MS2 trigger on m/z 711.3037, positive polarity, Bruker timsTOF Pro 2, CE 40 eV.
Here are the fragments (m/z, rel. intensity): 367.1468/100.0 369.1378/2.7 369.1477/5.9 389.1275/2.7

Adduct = [2M+Na]+
Neutral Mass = 344.1570
Formula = C16H25FN2O3S
